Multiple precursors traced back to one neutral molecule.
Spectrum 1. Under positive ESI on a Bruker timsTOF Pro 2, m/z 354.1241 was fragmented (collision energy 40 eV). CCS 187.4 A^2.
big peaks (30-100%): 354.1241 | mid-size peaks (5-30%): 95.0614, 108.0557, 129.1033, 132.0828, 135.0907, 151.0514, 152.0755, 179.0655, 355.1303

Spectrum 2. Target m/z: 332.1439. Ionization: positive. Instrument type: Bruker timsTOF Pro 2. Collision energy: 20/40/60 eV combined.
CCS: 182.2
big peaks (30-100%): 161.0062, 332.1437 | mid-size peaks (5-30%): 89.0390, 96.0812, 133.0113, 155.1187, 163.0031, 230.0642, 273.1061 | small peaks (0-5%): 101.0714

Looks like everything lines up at 331.1349 from 354.1241 as [M+Na]+; 331.1366 from 332.1439 as [M+H]+ neutral.
Identify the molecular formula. C17H21N3O2S. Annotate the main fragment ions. from the [M+Na]+ precursor, 129.1033 C6H13N2O+, 95.0614 C5H7N2+. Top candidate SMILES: CNC(=O)CN1CCC(NC(=O)c2csc3ccccc23)CC1.
